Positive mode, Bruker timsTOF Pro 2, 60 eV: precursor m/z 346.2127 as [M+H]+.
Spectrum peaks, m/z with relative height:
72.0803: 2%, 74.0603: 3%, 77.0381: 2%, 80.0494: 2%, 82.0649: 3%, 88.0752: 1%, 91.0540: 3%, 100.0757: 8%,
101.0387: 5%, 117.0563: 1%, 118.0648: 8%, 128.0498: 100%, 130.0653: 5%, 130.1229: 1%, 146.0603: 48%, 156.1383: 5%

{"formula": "C19H27N3O3", "smiles": "C(NC(=O)C1CC(=O)Nc2ccccc21)C1CN(CC(C)C)CCO1"}
